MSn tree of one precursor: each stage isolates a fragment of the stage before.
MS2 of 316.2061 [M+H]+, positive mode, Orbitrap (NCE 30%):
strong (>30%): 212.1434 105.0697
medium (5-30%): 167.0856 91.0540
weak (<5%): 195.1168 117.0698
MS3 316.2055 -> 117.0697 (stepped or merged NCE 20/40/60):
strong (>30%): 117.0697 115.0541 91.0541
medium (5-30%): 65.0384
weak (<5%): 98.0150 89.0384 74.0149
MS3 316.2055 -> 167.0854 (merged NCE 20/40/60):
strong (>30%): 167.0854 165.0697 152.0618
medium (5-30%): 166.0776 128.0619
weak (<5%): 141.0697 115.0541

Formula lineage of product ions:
C23H26N+ -(C14H17N)-> C9H9+
C23H26N+ -(C10H15N)-> C13H11+
Q: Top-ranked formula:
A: C23H25N
Q: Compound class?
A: Benzenoids > Benzene and substituted derivatives > Diphenylmethanes
Q: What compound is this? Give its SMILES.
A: CC(NCCC(c1ccccc1)c1ccccc1)c1ccccc1
Q: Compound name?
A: fendiline
